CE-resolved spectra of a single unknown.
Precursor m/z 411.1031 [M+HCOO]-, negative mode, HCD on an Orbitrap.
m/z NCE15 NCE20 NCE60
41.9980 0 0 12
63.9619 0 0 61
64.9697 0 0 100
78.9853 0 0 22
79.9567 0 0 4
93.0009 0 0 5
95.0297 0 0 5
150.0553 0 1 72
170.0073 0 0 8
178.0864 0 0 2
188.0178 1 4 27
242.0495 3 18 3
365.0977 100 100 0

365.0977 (C17H18FN2O4S-) is most intense at low collision energy but is overtaken by 64.9697 (HO2S-) at high collision energy.
fragments	365.0977 C17H18FN2O4S-; 242.0495 C10H12NO4S-; 78.9853 CH3O2S-; 64.9697 HO2S-; 63.9619 O2S-; 41.9980 CNO-
formula	C17H19FN2O4S
smiles	COc1cccc(C(=O)NCCS(=O)(=O)NCc2ccc(F)cc2)c1
